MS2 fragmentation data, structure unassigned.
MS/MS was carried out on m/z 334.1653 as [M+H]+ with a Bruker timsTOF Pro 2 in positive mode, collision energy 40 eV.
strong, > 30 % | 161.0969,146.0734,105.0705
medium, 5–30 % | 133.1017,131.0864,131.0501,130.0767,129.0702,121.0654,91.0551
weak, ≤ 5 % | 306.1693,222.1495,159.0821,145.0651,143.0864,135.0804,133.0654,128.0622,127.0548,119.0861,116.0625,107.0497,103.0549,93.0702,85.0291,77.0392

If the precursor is [M+H]+, then M = 334.1653 - 1.0073 = 333.1580 Da.
Of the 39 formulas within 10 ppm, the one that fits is C18H23NO5 (+1.2 ppm, RDBE 8).
Assign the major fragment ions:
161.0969 C11H13O+, loss of C7H11NO4
146.0734 C10H10O+, loss of C8H14NO4
131.0864 C10H11+, loss of C8H13NO5
121.0654 C8H9O+, loss of C10H15NO4
105.0705 C8H9+, loss of C10H15NO5
Compound: COc1cc(C2(C(=O)N3CCOC(CC(=O)O)C3)CC2)ccc1C; Formula: C18H23NO5
